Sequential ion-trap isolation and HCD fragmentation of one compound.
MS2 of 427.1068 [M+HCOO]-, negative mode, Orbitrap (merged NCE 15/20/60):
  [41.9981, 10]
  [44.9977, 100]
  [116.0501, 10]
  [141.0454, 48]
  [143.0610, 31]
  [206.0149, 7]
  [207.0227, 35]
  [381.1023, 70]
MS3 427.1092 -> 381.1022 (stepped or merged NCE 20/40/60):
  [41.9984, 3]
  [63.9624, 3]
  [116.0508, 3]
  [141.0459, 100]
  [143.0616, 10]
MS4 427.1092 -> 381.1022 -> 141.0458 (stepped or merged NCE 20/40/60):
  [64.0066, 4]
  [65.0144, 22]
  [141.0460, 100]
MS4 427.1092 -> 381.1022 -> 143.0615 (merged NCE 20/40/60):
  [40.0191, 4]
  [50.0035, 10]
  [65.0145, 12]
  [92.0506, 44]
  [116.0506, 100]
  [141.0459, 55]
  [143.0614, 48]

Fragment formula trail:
C20H19N4O5S- -(CH2O2)-> C19H17N4O3S- -(C10H12N2O3S)-> C9H5N2-
C20H19N4O5S- -(CH2O2)-> C19H17N4O3S- -(C10H10N2O3S)-> C9H7N2-
1. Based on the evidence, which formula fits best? C19H18N4O3S
2. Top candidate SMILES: NC(=O)C1CCN(S(=O)(=O)c2cnn(-c3ccccc3)c2)c2ccccc21
